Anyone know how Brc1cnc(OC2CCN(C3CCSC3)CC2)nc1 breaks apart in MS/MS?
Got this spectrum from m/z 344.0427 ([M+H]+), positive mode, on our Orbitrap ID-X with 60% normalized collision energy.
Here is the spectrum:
**Tall (>30%)** 87.026
**Medium (5-30%)** 44.979 170.100
**Short (<5%)** 85.010 174.950 93.070
